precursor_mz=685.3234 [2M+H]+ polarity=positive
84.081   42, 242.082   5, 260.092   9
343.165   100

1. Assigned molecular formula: C19H22N2O4
2. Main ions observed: 343.165 C19H23N2O4+, 260.092 C14H14NO4+, 242.082 C14H12NO3+, 84.081 C5H10N+
3. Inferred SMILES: CCc1ccc(C(=O)Nc2cccc(C(=O)OC3CCNCC3)c2)o1
4. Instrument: Bruker timsTOF Pro 2
5. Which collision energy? stepped 20/40/60 eV
6. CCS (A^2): 276.4
